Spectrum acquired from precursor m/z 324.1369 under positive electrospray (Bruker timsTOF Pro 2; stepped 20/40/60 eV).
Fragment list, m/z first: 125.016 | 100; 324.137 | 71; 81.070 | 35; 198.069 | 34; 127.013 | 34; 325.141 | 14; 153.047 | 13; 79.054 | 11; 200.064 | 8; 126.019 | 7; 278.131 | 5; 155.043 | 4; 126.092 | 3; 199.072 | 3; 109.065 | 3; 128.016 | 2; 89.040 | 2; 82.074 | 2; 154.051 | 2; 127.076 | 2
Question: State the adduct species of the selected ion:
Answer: [M+H]+
Question: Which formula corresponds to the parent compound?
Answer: C17H22ClNO3
Question: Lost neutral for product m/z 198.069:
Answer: C7H10O2
Question: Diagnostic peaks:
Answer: 125.016 = chlorobenzyl
Question: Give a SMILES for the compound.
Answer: CC(Cc1ccccc1Cl)C(=O)NC1CCC(C(=O)O)CC1
